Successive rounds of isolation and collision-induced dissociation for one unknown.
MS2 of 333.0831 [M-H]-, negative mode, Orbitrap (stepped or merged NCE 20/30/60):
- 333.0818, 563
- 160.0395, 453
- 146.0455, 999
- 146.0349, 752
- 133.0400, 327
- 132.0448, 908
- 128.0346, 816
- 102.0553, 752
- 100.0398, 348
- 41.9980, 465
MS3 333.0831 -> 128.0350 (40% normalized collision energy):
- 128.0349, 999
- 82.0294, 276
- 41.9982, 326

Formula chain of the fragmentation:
C14H13N4O6- -(C9H7N3O3)-> C5H6NO3-
formula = C14H14N4O6
smiles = O=C(O)CCC(NC(=O)Cn1nnc2ccccc2c1=O)C(=O)O
